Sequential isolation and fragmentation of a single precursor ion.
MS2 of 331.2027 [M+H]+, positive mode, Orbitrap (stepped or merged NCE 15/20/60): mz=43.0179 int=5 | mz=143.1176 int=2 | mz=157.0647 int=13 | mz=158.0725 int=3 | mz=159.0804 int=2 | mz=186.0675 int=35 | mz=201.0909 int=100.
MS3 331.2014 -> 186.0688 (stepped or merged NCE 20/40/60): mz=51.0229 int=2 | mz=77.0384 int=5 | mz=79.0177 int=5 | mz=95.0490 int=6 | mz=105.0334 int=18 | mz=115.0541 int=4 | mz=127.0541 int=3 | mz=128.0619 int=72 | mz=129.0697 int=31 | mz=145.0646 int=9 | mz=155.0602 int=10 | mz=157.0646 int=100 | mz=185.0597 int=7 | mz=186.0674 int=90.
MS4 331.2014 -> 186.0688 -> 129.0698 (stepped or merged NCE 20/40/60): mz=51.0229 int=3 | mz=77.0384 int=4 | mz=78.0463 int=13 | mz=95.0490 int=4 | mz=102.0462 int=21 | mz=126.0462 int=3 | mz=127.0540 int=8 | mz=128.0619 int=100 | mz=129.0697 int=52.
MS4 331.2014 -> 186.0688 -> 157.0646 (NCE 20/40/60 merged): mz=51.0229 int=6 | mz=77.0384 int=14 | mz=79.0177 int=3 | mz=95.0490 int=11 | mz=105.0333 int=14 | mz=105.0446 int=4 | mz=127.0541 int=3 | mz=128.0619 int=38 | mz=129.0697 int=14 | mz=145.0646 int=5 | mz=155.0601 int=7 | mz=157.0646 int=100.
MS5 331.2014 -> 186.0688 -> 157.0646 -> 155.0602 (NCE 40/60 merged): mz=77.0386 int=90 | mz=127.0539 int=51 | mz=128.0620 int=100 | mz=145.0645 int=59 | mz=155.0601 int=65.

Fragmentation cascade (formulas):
C19H27N2O3+ -(C7H17N2O)-> C12H10O2+ -(C2HO2)-> C10H9+
C19H27N2O3+ -(C7H17N2O)-> C12H10O2+ -(CHO)-> C11H9O+
Molecular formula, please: C19H26N2O3. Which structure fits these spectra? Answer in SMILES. CC(O)c1ccc(-c2ccc(CNCCN3CCOCC3)o2)cc1. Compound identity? 1-{4-[5-({[2-(morpholin-4-yl)ethyl]amino}methyl)furan-2-yl]phenyl}ethanol.
